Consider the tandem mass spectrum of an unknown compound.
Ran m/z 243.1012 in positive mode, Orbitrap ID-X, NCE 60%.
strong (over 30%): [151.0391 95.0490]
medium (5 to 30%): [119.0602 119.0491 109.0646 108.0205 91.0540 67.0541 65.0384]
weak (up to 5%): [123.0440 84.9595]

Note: [M+H]+ assumed; M = 243.1012 - 1.0073 = 242.0939 Da.
Formula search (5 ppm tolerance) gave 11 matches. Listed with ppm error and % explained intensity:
C15H14O3 -1.5 ppm, 96%
C6H16FN4O3P -2.0 ppm, 74%
C9H15N4O2P +2.7 ppm, 58%
C8H11FN6O2 +4.8 ppm, 58%
The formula C15H14O3 best accounts for the observed fragments, at -1.5 ppm and RDBE 9.
Taking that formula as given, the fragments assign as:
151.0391 C8H7O3+, loss of C7H8
119.0491 C8H7O+, loss of C7H8O2
109.0646 C7H9O+, loss of C8H6O2
108.0205 C6H4O2+, loss of C9H11O
95.0490 C6H7O+, loss of C9H8O2
91.0540 C7H7+, loss of C8H8O3
65.0384 C5H5+, loss of C10H10O3
Portions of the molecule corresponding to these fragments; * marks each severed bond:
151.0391 *C(=O)c1ccc(OC)cc1O
119.0491 *C(=O)c1ccc(C)cc1
109.0646 *c1ccc(OC)cc1*
108.0205 *Oc1ccc(*)c(O)c1
What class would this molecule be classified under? Benzophenones
Compound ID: Mexenone; molecular formula C15H14O3; SMILES COc1ccc(C(=O)c2ccc(C)cc2)c(O)c1
